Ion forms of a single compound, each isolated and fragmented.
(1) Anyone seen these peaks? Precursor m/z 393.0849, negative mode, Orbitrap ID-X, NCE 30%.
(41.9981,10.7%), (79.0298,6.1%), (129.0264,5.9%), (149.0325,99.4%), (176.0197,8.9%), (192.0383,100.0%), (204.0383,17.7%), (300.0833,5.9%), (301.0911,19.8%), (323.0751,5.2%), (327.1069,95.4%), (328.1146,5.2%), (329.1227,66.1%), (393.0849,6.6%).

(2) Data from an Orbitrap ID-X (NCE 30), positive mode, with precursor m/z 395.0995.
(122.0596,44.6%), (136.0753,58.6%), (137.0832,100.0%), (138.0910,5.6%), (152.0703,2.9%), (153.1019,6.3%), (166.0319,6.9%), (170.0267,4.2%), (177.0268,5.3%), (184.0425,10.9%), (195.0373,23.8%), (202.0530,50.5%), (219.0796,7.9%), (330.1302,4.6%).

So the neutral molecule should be 394.0922 from 393.0849 as [M-H]-; 394.0922 from 395.0995 as [M+H]+.
Formula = C14H17F3N4O4S
Fragments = from the [M+H]+ precursor, 219.0796 C8H15N2O3S+; 202.0530 C8H12NO3S+; 184.0425 C8H10NO2S+; 136.0753 C8H10NO+; 122.0596 C7H8NO+
Smiles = O=S1(=O)CCC(C(=O)NC)C12CN(C(=O)c1n[nH]c(C(F)(F)F)c1C)C2
